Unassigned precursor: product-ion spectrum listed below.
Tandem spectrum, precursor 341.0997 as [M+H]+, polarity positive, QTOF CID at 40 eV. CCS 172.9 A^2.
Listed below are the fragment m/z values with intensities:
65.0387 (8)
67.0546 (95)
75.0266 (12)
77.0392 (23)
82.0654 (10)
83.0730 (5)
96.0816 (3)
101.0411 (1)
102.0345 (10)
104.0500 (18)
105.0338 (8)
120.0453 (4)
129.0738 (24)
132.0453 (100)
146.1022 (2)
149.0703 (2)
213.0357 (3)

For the [M+H]+ case the neutral comes to 341.0997 - 1.0073 = 340.0924 Da.
10 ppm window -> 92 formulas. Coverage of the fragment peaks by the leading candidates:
C10H15F3N6O2S -1.5 ppm, 100%
C13H14F2N6OS +1.9 ppm, 100%
C15H20N2O3S2 +2.6 ppm, 99%
Candidate C15H20N2O3S2 preferred (+2.6 ppm, RDBE 7); candidates such as C10H15F3N6O2S achieve the same coverage only with more heteroatom kinds.
So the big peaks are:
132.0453 C8H6NO+, loss of C7H15NO2S2
129.0738 C7H13S+, loss of C8H8N2O3S
104.0500 C7H6N+, loss of C8H15NO3S2
102.0345 C7H4N+, loss of C8H17NO3S2
77.0392 C6H5+, loss of C9H16N2O3S2; phenyl
75.0266 C3H7S+, loss of C12H14N2O3S
67.0546 C5H7+, loss of C10H14N2O3S2
The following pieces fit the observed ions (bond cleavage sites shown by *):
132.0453 *Cc1noc2ccccc12
129.0738 *C1CCC(SCC)C1
75.0266 *C(*)SCC
67.0546 *C1CCC(*)C1
Everything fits CCSC1CCC(NS(=O)(=O)Cc2noc3ccccc23)C1, a C15H20N2O3S2 molecule.
